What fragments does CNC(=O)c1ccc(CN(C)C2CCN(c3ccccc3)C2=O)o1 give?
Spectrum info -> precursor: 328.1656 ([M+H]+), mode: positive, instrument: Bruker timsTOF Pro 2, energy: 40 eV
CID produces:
HIGH (30-100%): [138.0559 [C7H8NO2+]; 110.0609 [C6H8NO+]]
MID (5-30%): [81.0338 [C5H5O+]; 79.0183 [C5H3O+]; 97.0291 [C5H5O2+]]
LOW (0-5%): [82.0656 [C5H8N+]]
Collision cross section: 175.7
